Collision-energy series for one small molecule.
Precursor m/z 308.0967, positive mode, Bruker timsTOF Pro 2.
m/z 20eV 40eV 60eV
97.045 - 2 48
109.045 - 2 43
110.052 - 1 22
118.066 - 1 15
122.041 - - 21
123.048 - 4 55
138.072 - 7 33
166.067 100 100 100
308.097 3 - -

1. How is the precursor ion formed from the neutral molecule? [M+H]+
2. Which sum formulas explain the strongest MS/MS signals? 166.067 C9H9FNO+; 138.072 C8H9FN+; 123.048 C7H6FN+; 122.041 C7H5FN+; 118.066 C8H8N+; 109.045 C7H6F+; 97.045 C6H6F+
3. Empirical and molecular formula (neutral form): C15H15ClFN3O
4. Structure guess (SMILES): CN(C)c1ccc(C(=O)NCc2cc(Cl)ccn2)c(F)c1
